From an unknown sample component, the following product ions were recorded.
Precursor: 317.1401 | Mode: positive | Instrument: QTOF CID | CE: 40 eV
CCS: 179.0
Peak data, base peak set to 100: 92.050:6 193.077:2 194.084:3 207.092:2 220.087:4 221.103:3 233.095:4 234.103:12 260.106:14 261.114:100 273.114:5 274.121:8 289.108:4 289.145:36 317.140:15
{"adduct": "[M+H]+", "fragments": "289.145 C18H17N4+, 273.114 C17H13N4+, 261.114 C16H13N4+", "formula": "C19H16N4O", "rdbe": "14", "groups": "benzene ring, imidazole", "smiles": "CCn1c(-c2ccc(Oc3cnccn3)cc2)nc2ccccc21", "name": "1-ethyl-2-[4-(pyrazin-2-yloxy)phenyl]-1H-1,3-benzodiazole"}
